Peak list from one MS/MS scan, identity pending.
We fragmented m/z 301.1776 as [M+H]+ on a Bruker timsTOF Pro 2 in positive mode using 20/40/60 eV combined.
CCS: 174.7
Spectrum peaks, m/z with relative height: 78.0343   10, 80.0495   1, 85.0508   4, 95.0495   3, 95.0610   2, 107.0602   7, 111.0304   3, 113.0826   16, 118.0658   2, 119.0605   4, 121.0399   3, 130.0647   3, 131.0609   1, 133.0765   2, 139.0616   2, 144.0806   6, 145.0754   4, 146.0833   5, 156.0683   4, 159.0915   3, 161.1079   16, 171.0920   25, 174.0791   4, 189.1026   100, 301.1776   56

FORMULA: C15H20N6O
SMILES: CCn1cnnc1NC(=O)C1CN(c2ccccn2)CC1C
